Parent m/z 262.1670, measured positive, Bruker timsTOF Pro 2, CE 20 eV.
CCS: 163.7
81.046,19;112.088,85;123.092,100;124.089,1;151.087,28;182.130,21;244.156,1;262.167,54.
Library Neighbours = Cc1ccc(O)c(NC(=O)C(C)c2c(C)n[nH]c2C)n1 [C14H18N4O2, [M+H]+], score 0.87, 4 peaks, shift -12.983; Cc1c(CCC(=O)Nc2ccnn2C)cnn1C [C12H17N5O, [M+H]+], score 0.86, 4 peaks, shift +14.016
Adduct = [M+H]+
Formula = C13H19N5O
Name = N-methyl-N-[(1H-pyrazol-3-yl)methyl]-2-(1,3,5-trimethyl-1H-pyrazol-4-yl)acetamide
Smiles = Cc1nn(C)c(C)c1CC(=O)N(C)Cc1cc[nH]n1
